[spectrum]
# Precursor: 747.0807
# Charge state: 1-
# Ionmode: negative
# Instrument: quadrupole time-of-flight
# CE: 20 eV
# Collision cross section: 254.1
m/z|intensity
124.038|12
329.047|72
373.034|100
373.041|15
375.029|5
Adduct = [2M-H]-
Formula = C15H16Cl2N2O5
